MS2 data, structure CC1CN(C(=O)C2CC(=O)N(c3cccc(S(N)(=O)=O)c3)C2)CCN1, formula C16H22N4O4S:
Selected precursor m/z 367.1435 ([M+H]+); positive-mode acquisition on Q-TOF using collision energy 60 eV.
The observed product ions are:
strong (>30%): 185.0395 158.0611 [C10H8NO+] 159.0677 130.0662 [C9H8N+] 188.0718 [C11H10NO2+]
medium (5-30%): 105.0590 160.0755 [C10H10NO+] 132.0809 [C9H10N+] 126.0569 104.0502 [C7H6N+] 101.1094 [C5H13N2+] 183.1138 [C9H15N2O2+] 98.0606 [C5H8NO+] 91.0557 142.0680 99.0922 [C5H11N2+] 132.0453 [C8H6NO+] 155.1201 [C8H15N2O+] 115.0566 117.0586 [C8H7N+]
CCS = 201.6
